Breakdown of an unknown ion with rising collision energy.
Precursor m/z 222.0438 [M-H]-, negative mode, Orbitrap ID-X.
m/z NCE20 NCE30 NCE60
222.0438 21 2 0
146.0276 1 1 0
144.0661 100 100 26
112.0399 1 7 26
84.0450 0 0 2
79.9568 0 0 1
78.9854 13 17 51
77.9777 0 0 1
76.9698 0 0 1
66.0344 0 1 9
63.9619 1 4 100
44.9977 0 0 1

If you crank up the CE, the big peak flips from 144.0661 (C6H10NO3-) to 63.9619 (O2S-).
{"formula": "C7H13NO5S", "smiles": "COC1CC(C(=O)O)N(S(C)(=O)=O)C1", "name": "rac-(2r,4s)-1-methanesulfonyl-4-methoxypyrrolidine-2-carboxylic acid"}
